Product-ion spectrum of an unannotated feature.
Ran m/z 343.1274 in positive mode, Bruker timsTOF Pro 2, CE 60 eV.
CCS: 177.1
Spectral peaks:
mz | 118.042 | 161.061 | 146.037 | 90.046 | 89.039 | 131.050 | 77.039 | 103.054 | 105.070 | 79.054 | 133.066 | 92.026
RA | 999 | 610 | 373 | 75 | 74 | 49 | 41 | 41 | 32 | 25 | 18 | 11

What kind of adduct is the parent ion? [M+H]+
What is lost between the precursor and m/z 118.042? C8H12F3N2O2
Formula: C16H17F3N2O3
Which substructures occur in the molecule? amide; methoxy; tertiary amine; benzene ring; pyrrolidine; furan; trifluoromethyl
Proposed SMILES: COc1ccc2oc(CN3CC(C(N)=O)C(C(F)(F)F)C3)cc2c1
